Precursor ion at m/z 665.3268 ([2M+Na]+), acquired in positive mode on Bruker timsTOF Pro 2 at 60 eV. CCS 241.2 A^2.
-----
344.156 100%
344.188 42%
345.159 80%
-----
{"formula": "C16H23N3O4", "precursor_ion": "C32H46N6NaO8+", "rdbe": "7"}
